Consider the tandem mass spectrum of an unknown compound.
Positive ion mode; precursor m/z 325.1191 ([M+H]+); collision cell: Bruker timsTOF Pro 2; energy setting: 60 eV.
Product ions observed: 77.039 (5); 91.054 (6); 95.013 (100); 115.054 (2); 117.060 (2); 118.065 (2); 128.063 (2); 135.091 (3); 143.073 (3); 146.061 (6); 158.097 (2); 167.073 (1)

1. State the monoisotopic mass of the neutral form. 324.1110
2. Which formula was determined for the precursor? C18H17N2O4+
3. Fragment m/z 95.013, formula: C5H3O2+
4. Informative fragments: 77.039 = phenyl
5. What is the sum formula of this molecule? C18H16N2O4
6. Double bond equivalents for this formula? 12
7. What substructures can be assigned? amide; benzene ring; furan
8. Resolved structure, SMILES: Cc1cc(NC(=O)c2ccco2)c(C)cc1NC(=O)c1ccco1
